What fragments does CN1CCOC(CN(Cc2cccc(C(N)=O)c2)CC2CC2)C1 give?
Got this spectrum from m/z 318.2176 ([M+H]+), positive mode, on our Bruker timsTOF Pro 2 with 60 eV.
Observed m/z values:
+++ > 30 % at m/z 106.066, 134.061.
++ 5–30 % at m/z 77.039, 79.055, 91.055, 100.076, 116.050, 119.050.
+ ≤ 5 % at m/z 72.082, 78.035, 92.050, 114.092.
